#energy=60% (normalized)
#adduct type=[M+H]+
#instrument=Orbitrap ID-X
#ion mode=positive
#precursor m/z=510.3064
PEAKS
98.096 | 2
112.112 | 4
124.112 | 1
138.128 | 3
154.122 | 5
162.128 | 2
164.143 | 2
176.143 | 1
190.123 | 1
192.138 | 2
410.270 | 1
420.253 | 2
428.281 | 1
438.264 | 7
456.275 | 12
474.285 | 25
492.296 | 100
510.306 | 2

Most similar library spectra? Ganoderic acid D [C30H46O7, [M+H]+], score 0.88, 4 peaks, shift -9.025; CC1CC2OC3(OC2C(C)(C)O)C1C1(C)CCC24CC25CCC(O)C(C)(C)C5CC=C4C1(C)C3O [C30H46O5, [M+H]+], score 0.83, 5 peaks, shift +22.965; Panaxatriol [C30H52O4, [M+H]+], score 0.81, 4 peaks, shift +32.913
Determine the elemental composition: C27H43NO8
Structural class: Lipids and lipid-like molecules > Steroids and steroid derivatives > Steroidal alkaloids
Elucidated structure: CC1CCC2N(C1)CC1C(C(O)C(O)C3(O)C1CC14OC5(O)C(O)CCC1(C)C5CC(O)C34)C2(C)O
Putative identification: Germine
